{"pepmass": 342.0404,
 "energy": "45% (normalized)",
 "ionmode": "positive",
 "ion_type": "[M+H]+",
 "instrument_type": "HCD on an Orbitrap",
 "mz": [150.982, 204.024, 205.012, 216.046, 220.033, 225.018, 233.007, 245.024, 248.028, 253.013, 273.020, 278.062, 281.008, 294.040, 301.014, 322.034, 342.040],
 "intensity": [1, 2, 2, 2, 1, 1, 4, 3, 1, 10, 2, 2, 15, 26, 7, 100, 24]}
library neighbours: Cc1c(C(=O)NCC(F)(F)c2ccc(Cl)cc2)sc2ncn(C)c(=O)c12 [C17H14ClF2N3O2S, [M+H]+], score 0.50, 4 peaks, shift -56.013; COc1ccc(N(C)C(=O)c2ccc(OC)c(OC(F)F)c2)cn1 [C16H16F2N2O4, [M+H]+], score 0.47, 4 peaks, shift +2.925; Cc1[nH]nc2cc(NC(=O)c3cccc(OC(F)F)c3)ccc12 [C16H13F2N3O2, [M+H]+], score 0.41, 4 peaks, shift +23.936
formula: C15H10F3NO3S
groups: phenol, benzene ring, thiazole, trifluoromethyl
smiles: Cc1nc(-c2c(C(F)(F)F)oc3cc(O)cc(C)c3c2=O)cs1
